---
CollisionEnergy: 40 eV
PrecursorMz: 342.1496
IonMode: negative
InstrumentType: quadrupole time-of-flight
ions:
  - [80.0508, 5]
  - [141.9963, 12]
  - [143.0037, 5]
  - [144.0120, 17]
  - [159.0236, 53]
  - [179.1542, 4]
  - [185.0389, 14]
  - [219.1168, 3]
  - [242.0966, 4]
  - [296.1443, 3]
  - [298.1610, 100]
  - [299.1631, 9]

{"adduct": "[M-H]-", "formula": "C15H25N3O4S", "smiles": "CCCCN1CCC(NS(=O)(=O)c2cc(C(=O)O)n(C)c2)CC1"}
